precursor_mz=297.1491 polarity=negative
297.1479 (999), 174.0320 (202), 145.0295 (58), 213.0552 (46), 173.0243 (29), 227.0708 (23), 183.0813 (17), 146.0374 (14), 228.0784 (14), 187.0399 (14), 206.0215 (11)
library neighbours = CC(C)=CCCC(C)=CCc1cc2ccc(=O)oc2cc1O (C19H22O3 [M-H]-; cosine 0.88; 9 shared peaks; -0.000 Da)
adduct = [M-H]-
neutral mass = 298.1569
candidate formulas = C9H20F2N6O3 (-0.4 ppm), C19H22O3 (-1.7 ppm), C14H22F4O2 (+2.6 ppm), C12H19FN6O2 (+3.4 ppm); 13 CHNOPSFCl formulas within 5 ppm
formula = C19H22O3
smiles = CC(C)=CCCC(C)=CCc1c(O)ccc2ccc(=O)oc12
name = 8-geranylumbelliferone
instrument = Orbitrap ID-X
collision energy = merged NCE 20/45/60
